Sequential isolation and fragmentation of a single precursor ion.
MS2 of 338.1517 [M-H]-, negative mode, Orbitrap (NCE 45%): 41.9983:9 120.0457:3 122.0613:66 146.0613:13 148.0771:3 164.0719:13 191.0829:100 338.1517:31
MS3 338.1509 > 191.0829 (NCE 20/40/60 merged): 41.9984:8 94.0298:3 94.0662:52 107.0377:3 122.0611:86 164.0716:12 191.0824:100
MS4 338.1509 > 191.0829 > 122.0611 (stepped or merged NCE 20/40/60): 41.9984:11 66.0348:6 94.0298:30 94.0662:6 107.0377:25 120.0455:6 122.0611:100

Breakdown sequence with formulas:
C19H20N3O3- -(C9H9NO)-> C10H11N2O2- -(C3H3NO)-> C7H8NO-
Write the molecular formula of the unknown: C19H21N3O3. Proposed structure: CCc1cc(C(=O)N2CCN(C(=O)c3ccccc3)CC2)cc(=O)[nH]1.
